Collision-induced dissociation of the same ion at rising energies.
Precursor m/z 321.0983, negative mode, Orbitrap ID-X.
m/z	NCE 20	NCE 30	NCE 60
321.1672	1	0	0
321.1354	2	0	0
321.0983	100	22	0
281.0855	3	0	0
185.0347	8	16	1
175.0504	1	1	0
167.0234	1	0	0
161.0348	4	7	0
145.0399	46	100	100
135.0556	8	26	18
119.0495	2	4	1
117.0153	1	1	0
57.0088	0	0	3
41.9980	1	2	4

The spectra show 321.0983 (C17H13N4O3-) as the strongest signal at low energy, with 145.0399 (C8H5N2O-) taking its place at high energy.
Q: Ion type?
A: [M-H]-
Q: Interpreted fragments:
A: 185.0347 C10H5N2O2-; 145.0399 C8H5N2O-; 135.0556 C7H7N2O-
Q: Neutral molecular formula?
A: C17H14N4O3
Q: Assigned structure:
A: O=C(Cn1cnc2ccccc2c1=O)NNC(=O)c1ccccc1
